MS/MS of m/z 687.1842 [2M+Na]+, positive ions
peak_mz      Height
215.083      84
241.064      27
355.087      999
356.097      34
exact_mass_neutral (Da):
332.0977
Which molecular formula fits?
C12H20N4O3S2
Which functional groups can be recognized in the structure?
sulfonamide, urea, thiazole
Structure, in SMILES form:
CS(=O)(=O)NC1CCCCC1NC(=O)NCc1nccs1
Q: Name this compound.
1-(2-methanesulfonamidocyclohexyl)-3-[(1,3-thiazol-2-yl)methyl]urea
Instrument:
Bruker timsTOF Pro 2
Collision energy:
stepped 20/40/60 eV
Collision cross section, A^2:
233.5
